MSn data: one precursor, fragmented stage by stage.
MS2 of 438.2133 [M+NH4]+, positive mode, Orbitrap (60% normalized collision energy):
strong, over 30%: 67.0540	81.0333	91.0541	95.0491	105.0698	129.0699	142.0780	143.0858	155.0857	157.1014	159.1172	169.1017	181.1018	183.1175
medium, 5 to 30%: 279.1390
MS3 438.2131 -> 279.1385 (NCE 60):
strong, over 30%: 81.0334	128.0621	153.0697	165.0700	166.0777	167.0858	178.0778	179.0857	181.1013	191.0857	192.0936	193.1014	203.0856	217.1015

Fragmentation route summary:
C22H32NO8+ -(C3H13NO6)-> C19H19O2+
Deduce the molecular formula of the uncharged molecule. C22H28O8
Class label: Gamma butyrolactones
Which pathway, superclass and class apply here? Terpenoids / Diterpenoids / Colensane and Clerodane diterpenoids
Give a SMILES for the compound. C1(O)CC2C3(CC(c4ccoc4)OC3=O)C(C)CC(O)C2(COC(C)=O)C2(CO2)C1
Title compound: Teumarin
